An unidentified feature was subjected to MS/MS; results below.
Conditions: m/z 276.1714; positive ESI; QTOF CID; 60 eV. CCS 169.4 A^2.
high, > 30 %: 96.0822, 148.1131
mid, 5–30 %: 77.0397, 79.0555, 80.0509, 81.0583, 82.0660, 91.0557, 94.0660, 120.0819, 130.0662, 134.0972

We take [M+H]+, so the intact neutral weighs 276.1714 - 1.0073 = 275.1641 Da.
Within 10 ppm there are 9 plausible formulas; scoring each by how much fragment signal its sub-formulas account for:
C8H21N9S +0.2 ppm, 77%
C15H21N3O2 +2.7 ppm, 100%
C8H18FN9O +8.3 ppm, 100%
Candidate C15H21N3O2 preferred (+2.7 ppm, RDBE 7); candidates such as C8H18FN9O achieve the same coverage only with more heteroatom kinds.
Reading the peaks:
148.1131 C10H14N+, loss of C5H8N2O2
134.0972 C9H12N+, loss of C6H10N2O2
120.0819 C8H10N+, loss of C7H12N2O2
96.0822 C6H10N+, loss of C9H12N2O2
94.0660 C6H8N+, loss of C9H14N2O2
81.0583 C5H7N+, loss of C10H15N2O2
80.0509 C5H6N+, loss of C10H16N2O2
79.0555 C6H7+, loss of C9H15N3O2
77.0397 C6H5+, loss of C9H17N3O2
Structure: CC#CCN1CCCC(O)(Cc2nc(C3CC3)no2)C1 (C15H21N3O2).
